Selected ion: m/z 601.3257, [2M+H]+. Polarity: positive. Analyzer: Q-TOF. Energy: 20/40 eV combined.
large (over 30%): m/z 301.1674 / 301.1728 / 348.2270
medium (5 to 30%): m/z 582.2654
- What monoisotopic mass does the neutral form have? 300.1586
- Which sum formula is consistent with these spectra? C16H20N4O2
